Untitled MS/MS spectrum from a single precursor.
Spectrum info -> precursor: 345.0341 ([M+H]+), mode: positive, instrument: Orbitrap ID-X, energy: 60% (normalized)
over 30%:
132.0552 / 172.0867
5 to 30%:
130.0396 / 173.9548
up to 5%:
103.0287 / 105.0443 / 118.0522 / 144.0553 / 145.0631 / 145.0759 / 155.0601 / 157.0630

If [M+H]+ is correct, the neutral compound is 345.0341 - 1.0073 = 344.0268 Da.
Elemental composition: C15H13BrN4O, -1.3 ppm, RDBE 11.
Fragment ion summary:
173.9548 C5H5BrNO+, loss of C10H9N3
172.0867 C10H10N3+, loss of C5H4BrNO
132.0552 C7H6N3+, loss of C8H8BrNO
130.0396 C7H4N3+, loss of C8H10BrNO
Interpreted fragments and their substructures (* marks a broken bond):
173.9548 *Oc1ccncc1Br
172.0867 *C1CCN(c2ccnc(C#N)c2)C1
Answer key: 4-{3-[(3-bromopyridin-4-yl)oxy]pyrrolidin-1-yl}pyridine-2-carbonitrile (C15H13BrN4O); SMILES N#Cc1cc(N2CCC(Oc3ccncc3Br)C2)ccn1
